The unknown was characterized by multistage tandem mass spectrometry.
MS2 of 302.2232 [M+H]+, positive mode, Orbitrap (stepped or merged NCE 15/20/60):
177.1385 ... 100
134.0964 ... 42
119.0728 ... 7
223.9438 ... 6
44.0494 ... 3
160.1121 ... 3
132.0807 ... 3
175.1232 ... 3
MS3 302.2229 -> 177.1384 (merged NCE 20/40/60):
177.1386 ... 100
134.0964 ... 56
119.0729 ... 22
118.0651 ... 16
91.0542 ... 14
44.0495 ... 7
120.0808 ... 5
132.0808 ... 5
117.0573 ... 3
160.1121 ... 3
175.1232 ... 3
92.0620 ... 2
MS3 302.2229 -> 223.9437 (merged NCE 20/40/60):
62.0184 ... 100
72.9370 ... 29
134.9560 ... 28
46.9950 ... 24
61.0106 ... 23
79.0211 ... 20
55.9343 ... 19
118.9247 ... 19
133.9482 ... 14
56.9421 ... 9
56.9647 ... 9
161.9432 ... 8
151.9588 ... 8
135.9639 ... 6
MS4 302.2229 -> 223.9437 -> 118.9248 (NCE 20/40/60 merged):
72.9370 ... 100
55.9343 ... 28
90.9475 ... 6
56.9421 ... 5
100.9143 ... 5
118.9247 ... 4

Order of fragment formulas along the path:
C18H28N3O+ -(C7H11NO)-> C11H17N2+
State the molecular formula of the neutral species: C18H27N3O. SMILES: Cc1cccc(N2CCN(C(=O)NC3CCCCC3)CC2)c1. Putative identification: N-cyclohexyl-4-(3-methylphenyl)-1-piperazinecarboxamide.
